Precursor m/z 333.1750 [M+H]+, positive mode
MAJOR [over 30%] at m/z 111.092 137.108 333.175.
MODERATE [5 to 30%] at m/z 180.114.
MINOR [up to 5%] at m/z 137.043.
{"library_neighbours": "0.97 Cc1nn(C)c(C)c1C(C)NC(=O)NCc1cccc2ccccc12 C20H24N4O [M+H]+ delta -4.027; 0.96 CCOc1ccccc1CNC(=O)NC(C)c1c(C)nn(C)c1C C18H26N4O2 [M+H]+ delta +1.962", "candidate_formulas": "C9H26ClFN8S (+1.1 ppm), C17H24N4OS (+1.9 ppm), C10H25FN4O7 (-9.0 ppm); 35 CHNOPSFCl formulas within 10 ppm", "formula": "C17H24N4OS", "fragments": "180.114 C9H14N3O+; 137.108 C8H13N2+; 111.092 C6H11N2+", "smiles": "N(Cc1ccc(SC)cc1)C(=O)NC(C)c1c(C)nn(C)c1C", "instrument": "Bruker timsTOF Pro 2", "collision_energy": "20 eV", "ccs": "172.4"}
